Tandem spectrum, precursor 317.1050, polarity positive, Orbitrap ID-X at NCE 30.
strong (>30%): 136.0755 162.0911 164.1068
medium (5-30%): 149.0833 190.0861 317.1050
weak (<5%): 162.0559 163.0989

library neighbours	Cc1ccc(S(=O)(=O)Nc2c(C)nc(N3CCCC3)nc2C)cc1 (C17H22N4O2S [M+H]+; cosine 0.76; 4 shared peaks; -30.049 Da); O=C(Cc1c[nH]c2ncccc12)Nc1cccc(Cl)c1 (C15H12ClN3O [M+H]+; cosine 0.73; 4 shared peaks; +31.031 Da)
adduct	[M+H]+
candidate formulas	C17H17ClN2O2 (-0.4 ppm), C10H16F4N4OS (-1.2 ppm), C14H21Cl2F3 (+1.5 ppm), C13H15F3N4S (+2.4 ppm), C12H20ClF3N2S (-3.3 ppm); 26 CHNOPSFCl formulas within 5 ppm
formula	C17H17ClN2O2
fragments	190.0861 C11H12NO2+; 164.1068 C10H14NO+; 162.0911 C10H12NO+; 136.0755 C8H10NO+
smiles	COc1ccc2c(c1)CCCN2C(=O)Nc1ccc(Cl)cc1
